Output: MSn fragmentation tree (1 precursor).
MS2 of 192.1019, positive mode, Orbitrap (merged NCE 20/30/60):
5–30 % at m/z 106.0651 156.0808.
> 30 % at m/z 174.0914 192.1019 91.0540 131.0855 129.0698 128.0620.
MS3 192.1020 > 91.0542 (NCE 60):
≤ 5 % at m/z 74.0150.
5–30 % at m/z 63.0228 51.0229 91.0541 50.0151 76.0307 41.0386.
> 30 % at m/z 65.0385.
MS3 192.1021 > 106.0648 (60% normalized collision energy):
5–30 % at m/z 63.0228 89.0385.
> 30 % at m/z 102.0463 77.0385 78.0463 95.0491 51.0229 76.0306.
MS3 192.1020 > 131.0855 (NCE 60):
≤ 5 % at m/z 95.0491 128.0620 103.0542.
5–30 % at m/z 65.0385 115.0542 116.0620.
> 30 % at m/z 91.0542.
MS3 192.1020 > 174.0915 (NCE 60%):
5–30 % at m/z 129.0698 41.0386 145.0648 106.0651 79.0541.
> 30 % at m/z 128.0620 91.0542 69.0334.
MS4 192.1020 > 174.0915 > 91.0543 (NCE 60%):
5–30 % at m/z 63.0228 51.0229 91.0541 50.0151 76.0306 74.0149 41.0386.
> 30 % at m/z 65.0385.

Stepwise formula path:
C11H14NO2+ -(C4H7NO2)-> C7H7+
C11H14NO2+ -(C4H6O2)-> C7H8N+
C11H14NO2+ -(CH3NO2)-> C10H11+
C11H14NO2+ -(H2O)-> C11H12NO+ -(C4H5NO)-> C7H7+
What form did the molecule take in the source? [M+H]+
Formula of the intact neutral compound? C11H13NO2
What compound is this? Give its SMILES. O=C(O)C1CCNC1c1ccccc1
